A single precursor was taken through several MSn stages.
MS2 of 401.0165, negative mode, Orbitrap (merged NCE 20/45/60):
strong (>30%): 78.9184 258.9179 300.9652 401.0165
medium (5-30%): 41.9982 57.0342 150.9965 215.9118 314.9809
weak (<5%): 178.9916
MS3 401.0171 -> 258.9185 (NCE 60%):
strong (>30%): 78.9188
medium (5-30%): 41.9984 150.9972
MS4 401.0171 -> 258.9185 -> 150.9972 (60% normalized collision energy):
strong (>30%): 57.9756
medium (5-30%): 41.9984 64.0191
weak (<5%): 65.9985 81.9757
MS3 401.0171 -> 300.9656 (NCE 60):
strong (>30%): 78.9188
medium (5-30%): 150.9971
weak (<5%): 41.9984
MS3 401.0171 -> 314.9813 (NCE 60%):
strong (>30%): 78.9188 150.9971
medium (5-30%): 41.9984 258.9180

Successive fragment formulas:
C15H18BrN2O4S- -(C8H14O2)-> C7H4BrN2O2S- -(CHBrO)-> C6H3N2OS-
C15H18BrN2O4S- -(C5H8O2)-> C10H10BrN2O2S-
1. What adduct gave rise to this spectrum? [M-H]-
2. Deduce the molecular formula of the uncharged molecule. C15H19BrN2O4S
3. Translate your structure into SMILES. Cc1c(Br)sc2[nH]c(=O)n(C(C)(C)C(=O)OC(C)(C)C)c(=O)c12
